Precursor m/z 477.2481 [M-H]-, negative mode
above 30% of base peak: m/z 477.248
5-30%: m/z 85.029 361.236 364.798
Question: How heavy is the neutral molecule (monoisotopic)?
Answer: 478.2567
Question: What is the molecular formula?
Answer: C26H38O8
Question: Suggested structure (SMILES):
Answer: C(=O)(O)CCC1(C)C(C(C)(C)O)CCC2(C)C3C(=O)OC(C)(C(=O)OC)C(=O)C3(C)C(=C)CC12
Question: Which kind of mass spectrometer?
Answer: Orbitrap ID-X
Question: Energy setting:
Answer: NCE 20
